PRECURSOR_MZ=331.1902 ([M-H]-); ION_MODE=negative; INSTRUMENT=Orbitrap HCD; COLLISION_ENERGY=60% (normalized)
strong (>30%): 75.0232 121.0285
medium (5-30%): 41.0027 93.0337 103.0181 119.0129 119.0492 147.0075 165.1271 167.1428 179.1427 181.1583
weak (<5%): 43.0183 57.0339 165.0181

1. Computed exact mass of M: 332.1988
2. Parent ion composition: C20H27O4-
3. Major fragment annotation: 181.1583 C12H21O-; 167.1428 C11H19O-; 147.0075 C8H3O3-; 121.0285 C7H5O2-; 75.0232 C6H3-
4. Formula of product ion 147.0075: C8H3O3-
5. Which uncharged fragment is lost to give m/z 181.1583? C8H6O3
6. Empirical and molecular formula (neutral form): C20H28O4
7. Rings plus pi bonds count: 7
8. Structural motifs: carboxylic acid, ester, benzene ring
9. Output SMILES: CCCCC1CCC(C(C)OC(=O)c2ccccc2C(=O)O)CC1
10. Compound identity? 2-{[1-(4-butylcyclohexyl)ethoxy]carbonyl}benzoic acid
